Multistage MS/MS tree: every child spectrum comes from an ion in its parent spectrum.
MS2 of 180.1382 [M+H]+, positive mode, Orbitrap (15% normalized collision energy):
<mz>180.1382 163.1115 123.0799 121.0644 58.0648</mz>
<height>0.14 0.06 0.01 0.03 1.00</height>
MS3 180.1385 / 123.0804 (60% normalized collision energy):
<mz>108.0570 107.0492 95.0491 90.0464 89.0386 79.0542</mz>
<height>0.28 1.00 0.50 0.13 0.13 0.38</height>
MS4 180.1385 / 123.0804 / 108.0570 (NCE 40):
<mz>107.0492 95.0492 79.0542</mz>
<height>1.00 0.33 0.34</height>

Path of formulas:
C11H18NO+, minus C3H7N gives C8H11O+, minus CH3 gives C7H8O+
formula: C11H17NO
name: Mexiletine
smiles: Cc1cccc(C)c1OCC(C)N
